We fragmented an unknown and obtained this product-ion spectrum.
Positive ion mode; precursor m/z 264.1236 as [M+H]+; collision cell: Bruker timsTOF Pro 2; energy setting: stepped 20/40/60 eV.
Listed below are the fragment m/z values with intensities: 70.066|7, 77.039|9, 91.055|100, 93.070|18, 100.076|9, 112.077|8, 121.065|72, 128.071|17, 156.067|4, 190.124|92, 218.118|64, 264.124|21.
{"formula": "C14H17NO4", "smiles": "Cc1ccc(OCC(=O)N2CCCC2C(=O)O)cc1"}
